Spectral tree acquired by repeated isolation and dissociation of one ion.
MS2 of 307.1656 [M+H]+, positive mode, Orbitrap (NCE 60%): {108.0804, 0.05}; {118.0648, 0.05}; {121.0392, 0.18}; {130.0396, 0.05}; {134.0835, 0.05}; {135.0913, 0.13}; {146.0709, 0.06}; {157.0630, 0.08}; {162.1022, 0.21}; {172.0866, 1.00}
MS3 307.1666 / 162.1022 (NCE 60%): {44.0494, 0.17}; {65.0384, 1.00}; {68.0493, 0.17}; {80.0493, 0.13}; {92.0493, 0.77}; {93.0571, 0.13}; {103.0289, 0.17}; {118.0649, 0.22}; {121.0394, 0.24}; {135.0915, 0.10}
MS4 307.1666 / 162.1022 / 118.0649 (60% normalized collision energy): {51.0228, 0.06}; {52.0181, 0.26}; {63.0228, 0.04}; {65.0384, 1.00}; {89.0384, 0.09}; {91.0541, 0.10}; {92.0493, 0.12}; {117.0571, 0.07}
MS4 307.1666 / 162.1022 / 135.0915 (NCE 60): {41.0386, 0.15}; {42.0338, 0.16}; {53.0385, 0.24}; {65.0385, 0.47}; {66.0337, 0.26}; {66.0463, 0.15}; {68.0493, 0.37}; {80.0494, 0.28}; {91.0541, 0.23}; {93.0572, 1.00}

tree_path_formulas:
C17H19N6+, minus C8H7N3 gives C9H12N3+, minus CH4N2 gives C8H8N+
C17H19N6+, minus C8H7N3 gives C9H12N3+, minus CHN gives C8H11N2+
FORMULA: C17H18N6
SMILES: N#Cc1ccnc(N2CCN(c3cc(C4CC4)ncn3)CC2)c1
